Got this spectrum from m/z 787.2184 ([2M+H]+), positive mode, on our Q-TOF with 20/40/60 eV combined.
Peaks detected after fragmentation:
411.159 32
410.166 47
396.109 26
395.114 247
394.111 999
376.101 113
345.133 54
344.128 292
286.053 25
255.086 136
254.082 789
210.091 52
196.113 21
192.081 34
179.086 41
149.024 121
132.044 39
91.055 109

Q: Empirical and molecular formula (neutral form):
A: C22H19NO4S
Q: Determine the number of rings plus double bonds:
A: 14
Q: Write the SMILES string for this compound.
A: O=C(O)c1cccc(C(=O)Nc2cccc(CS(=O)Cc3ccccc3)c2)c1
Q: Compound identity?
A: 3-{[3-(phenylmethanesulfinylmethyl)phenyl]carbamoyl}benzoic acid
